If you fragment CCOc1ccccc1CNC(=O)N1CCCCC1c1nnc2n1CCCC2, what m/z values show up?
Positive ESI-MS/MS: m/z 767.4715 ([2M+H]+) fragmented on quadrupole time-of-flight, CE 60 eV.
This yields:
mz,intensity,formula
84.0824,89,C5H10N+
124.0876,999,C6H10N3+
207.1611,321,C11H19N4+
233.1399,57,C12H17N4O+
384.2399,69,C21H30N5O2+
CCS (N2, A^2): 272.1
